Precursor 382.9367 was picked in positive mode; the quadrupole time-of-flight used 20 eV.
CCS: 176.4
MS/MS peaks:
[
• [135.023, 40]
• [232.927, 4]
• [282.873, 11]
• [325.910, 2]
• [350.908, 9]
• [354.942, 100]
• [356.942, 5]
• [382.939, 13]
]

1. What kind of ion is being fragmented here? [M+H]+
2. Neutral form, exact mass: 381.9293
3. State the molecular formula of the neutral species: C10H11BrN2O5S2
4. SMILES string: s1c(C(=O)OC)cc(Br)c1S(=O)(=O)N1CCNC(=O)C1
